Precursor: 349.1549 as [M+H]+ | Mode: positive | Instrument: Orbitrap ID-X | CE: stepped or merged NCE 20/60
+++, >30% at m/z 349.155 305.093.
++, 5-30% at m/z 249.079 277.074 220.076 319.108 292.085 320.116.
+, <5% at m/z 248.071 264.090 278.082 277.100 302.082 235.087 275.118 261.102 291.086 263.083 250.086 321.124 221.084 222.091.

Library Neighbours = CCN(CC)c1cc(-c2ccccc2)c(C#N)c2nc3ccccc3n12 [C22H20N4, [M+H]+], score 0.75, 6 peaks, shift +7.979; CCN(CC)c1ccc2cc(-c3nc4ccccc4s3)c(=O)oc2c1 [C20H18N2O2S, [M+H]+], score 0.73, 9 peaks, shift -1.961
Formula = C21H20N2O3
Fragments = 319.108 C19H15N2O3+; 305.093 C18H13N2O3+; 277.074 C17H11NO3+; 249.079 C16H11NO2+; 220.076 C15H10NO+
Smiles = n1c(-c2cc3cc(C)c(N(CC)CC)cc3oc2=O)oc2ccccc12
Name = EMI56
